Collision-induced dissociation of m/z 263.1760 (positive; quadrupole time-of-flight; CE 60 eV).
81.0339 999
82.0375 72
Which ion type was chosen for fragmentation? [M+H]+. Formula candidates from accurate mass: C8H22N8S (-0.3 ppm), C12H23FN2O3 (-2.1 ppm), C15H22N2O2 (+2.3 ppm), C14H27ClO2 (-4.7 ppm); 7 CHNOPSFCl formulas within 10 ppm. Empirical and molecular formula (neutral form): C15H22N2O2. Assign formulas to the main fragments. 81.0339 C5H5O+. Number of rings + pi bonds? 6. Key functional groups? urea; furan. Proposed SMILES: O=C(NC1CC1)N(Cc1ccoc1)C1CCCCC1.
